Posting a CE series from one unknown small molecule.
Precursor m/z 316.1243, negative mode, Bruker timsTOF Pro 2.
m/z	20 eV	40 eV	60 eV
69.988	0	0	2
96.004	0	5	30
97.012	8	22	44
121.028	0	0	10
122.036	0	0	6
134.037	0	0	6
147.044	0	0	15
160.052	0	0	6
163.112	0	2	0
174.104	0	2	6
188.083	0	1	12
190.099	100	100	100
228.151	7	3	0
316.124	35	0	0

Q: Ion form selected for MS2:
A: [M-H]-
Q: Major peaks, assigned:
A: 190.099 C10H12N3O-, 147.044 C7H5N3O-
Q: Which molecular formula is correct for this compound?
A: C15H19N5OS
Q: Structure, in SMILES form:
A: O=C(Nc1cc(C2CCCCC2)[nH]n1)c1snnc1C1CC1
